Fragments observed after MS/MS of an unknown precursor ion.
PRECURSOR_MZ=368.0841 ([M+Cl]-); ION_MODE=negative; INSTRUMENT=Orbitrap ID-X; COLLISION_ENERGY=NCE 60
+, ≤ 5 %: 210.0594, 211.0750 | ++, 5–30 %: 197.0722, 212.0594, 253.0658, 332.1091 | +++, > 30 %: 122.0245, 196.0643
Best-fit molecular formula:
C16H19N3O3S
Name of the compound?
N-[4-(tert-butylsulfamoyl)phenyl]pyridine-4-carboxamide
Inferred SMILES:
CC(C)(C)NS(=O)(=O)c1ccc(NC(=O)c2ccncc2)cc1
